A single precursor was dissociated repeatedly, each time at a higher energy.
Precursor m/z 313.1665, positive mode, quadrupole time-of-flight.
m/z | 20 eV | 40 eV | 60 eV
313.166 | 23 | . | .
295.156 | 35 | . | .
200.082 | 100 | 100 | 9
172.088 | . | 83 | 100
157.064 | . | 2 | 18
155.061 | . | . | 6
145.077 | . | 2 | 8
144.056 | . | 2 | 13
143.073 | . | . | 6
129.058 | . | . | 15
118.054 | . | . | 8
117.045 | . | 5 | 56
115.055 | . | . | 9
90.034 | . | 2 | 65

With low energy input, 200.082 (C11H10N3O+) is the prominent product ion; with high energy input, 172.088 (C10H10N3+) is.
Ion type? [M+H]+. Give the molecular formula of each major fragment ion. 295.156 C17H19N4O+; 200.082 C11H10N3O+; 172.088 C10H10N3+; 157.064 C11H9O+; 144.056 C8H6N3+; 129.058 C9H7N+; 90.034 C6H4N+. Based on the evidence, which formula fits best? C17H20N4O2. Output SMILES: c1(CC)nc(-c2ccc(C(=O)N3CC(O)C4(CC4)C3)cc2)n[nH]1.
